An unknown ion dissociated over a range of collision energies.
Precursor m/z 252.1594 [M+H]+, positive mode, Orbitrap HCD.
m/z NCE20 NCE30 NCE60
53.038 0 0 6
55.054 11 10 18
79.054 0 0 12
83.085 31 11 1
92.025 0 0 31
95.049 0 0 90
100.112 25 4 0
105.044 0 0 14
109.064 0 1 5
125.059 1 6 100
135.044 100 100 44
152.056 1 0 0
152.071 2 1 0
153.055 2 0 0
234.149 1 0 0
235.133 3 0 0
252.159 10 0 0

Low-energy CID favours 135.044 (C8H7O2+), whereas high-energy CID favours 125.059 (C7H9O2+).
What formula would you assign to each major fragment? 135.044 C8H7O2+; 125.059 C7H9O2+; 100.112 C6H14N+; 95.049 C6H7O+; 92.025 C6H4O+; 83.085 C6H11+; 79.054 C6H7+; 55.054 C4H7+
Candidate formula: C14H21NO3
Structure, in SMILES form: COc1cccc(C(=O)NC(CO)CC(C)C)c1
Exam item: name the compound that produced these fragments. N-(1-hydroxy-4-methylpentan-2-yl)-3-methoxybenzamide
